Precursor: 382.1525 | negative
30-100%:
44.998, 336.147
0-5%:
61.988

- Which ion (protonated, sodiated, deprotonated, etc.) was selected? [M+HCOO]-
- Which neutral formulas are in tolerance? C12H24ClF4N3O (-0.3 ppm), C18H19N5O2 (+1.3 ppm), C15H20FN5O3 (-2.1 ppm), C15H23ClF3N3 (+3.1 ppm), C17H24ClN3O2 (-4.2 ppm); 19 CHNOPSFCl formulas within 5 ppm
- Deduce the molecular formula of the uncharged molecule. C18H19N5O2
- From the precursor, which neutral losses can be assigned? CH2O2 (formic acid from the adduct) to 336.147
- Give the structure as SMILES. CC(C)(C)c1ccc(Oc2nnnn2-c2ccc(C(N)=O)cc2)cc1
- Which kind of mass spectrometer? Orbitrap ID-X
- Which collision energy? NCE 20
